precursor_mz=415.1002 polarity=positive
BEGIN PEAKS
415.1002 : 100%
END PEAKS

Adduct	[M+H]+
Candidate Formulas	C15H23ClO11 (+0.1 ppm), C14H23FN2O7S2 (-0.4 ppm), C18H18N6O2S2 (-0.8 ppm), C13H19ClN10S2 (+1.2 ppm), C13H18F3N4O6P (+3.2 ppm); 130 CHNOPSFCl formulas within 5 ppm
Formula	C18H18N6O2S2
Instrument	Orbitrap ID-X
Collision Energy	NCE 20%
